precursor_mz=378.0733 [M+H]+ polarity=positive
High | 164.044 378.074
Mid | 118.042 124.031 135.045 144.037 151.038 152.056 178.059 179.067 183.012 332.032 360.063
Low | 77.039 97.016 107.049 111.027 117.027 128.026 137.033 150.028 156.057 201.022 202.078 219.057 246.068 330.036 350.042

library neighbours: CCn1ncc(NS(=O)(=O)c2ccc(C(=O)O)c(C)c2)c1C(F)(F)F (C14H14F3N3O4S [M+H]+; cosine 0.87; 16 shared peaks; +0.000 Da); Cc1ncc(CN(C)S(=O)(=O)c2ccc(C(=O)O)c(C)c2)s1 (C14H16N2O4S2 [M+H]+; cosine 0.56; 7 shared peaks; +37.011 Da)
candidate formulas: C14H14F3N3O4S (+0.8 ppm), C9H15ClF3N7O2S (+3.1 ppm), C28H8FN (+5.2 ppm), C18H6F3N7 (+6.2 ppm), C15H21FNO3PS2 (-6.4 ppm); 155 CHNOPSFCl formulas within 10 ppm
formula: C14H14F3N3O4S
fragments: 360.063 C14H13F3N3O3S+, 350.042 C12H11F3N3O4S+, 332.032 C12H9F3N3O3S+, 178.059 C6H7F3N3+, 164.044 C5H5F3N3+, 144.037 C5H4F2N3+, 135.045 C8H7O2+, 77.039 C6H5+
neutral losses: H2O (water) to 360.063; C2H4 (ethylene) to 350.042
diagnostic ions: 77.039 = phenyl
groups: carboxylic acid, sulfonamide, benzene ring, pyrazole, trifluoromethyl
smiles: CCn1ncc(NS(=O)(=O)c2ccc(C(=O)O)cc2C)c1C(F)(F)F
instrument: Bruker timsTOF Pro 2
collision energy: 20/40/60 eV combined
ccs: 183.0
